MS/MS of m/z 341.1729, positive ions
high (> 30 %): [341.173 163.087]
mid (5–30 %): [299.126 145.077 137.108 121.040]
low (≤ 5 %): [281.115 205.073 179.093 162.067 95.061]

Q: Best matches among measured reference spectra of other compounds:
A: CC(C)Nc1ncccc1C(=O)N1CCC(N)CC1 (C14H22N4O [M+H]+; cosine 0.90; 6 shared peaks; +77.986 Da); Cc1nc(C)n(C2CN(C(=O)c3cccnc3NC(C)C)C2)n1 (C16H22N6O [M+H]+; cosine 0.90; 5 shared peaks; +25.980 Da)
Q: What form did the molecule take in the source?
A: [M+H]+
Q: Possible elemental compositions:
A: C16H24F4O3 (-1.6 ppm), C17H20N6O2 (+2.5 ppm), C17H28N2OS2 (+3.9 ppm), C12H26FN4O4P (-5.7 ppm); 49 CHNOPSFCl formulas within 10 ppm
Q: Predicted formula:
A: C17H20N6O2
Q: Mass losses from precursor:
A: C3H6 (propene) to 299.126
Q: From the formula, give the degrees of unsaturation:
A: 11
Q: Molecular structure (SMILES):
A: CC(C)Nc1ncccc1C(=O)NCCc1nnc(-c2ccco2)[nH]1
Q: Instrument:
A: Bruker timsTOF Pro 2
Q: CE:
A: 20 eV
Q: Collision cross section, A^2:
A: 186.7
